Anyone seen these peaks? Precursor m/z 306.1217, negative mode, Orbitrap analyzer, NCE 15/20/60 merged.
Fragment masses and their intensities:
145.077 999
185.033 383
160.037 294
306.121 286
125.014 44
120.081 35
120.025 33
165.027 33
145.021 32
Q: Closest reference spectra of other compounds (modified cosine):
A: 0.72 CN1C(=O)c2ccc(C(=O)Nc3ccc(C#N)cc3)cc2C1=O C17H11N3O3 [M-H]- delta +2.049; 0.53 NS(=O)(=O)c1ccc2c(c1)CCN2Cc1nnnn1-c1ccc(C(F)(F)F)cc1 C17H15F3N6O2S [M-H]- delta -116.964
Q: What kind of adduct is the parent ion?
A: [M-H]-
Q: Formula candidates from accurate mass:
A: C8H20F3N5O2S (0.0 ppm), C16H16F3N3 (-2.1 ppm), C12H22ClN3O4 (-3.0 ppm), C13H17N5O4 (+3.0 ppm); 11 CHNOPSFCl formulas within 5 ppm
Q: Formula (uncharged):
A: C16H16F3N3
Q: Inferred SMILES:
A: Cc1cc(C)cc(NC(N)=Nc2ccccc2C(F)(F)F)c1
Q: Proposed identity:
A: 1A-116
